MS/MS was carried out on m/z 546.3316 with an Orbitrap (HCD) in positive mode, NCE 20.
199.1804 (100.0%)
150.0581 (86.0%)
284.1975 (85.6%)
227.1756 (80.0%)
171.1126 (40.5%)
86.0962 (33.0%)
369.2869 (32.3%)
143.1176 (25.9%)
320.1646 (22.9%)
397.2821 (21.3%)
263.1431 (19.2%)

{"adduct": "[M+H]+", "formula": "C25H47N5O6S", "fragments": "284.1975 C14H26N3O3+, 199.1804 C11H23N2O+, 150.0581 C5H12NO2S+", "rdbe": "5"}
